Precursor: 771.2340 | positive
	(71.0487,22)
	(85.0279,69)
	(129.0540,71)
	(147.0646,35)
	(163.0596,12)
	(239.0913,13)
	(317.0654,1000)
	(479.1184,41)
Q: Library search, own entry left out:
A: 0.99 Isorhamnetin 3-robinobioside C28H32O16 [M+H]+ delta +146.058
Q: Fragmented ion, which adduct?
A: [M+H]+
Q: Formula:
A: C34H42O20
Q: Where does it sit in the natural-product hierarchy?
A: Shikimates and Phenylpropanoids; Flavonoids; Flavonols
Q: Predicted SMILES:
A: O(CC1OC(Oc2c(-c3ccc(O)c(OC)c3)oc3cc(O)cc(O)c3c2=O)C(OC2OC(C)C(O)C(O)C2O)C(O)C1O)C1OC(C)C(O)C(O)C1O
Q: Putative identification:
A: Typhaneoside
Q: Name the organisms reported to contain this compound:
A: Calendula officinalis
Q: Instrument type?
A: Orbitrap ID-X
Q: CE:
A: NCE 20
